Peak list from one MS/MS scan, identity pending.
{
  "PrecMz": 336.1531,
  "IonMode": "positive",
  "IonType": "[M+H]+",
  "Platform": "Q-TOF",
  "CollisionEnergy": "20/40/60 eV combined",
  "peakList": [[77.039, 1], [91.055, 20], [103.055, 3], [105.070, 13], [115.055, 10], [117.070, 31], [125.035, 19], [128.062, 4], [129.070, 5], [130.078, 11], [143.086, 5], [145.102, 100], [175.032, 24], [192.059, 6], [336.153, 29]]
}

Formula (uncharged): C17H19F2N3O2. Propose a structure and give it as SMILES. C(=O)(NCC1CCCc2ccccc21)c1cc(OC(F)F)n(C)n1. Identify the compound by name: 5-(difluoromethoxy)-1-methyl-N-[(1,2,3,4-tetrahydronaphthalen-1-yl)methyl]-1H-pyrazole-3-carboxamide.
